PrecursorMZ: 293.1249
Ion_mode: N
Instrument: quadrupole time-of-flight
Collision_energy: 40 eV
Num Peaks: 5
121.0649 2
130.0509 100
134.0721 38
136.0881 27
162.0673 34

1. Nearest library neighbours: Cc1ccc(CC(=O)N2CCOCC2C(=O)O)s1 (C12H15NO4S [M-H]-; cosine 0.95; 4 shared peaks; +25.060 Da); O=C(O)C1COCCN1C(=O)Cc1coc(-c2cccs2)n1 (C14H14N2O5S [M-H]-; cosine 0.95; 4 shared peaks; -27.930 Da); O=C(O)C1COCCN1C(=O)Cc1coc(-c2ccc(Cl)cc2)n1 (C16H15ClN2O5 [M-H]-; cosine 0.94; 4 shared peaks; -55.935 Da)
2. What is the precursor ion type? [M-H]-
3. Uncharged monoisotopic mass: 294.1328
4. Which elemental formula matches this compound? C13H18N4O4
5. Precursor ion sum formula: C13H17N4O4-
6. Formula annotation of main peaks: 162.0673 C8H8N3O-; 134.0721 C7H8N3-; 130.0509 C5H8NO3-
7. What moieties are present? carboxylic acid; amide; morpholine
8. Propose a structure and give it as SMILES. Cn1nc(C2CC2)nc1CC(=O)N1CCOCC1C(=O)O
9. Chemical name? 4-[2-(3-cyclopropyl-1-methyl-1H-1,2,4-triazol-5-yl)acetyl]morpholine-3-carboxylic acid
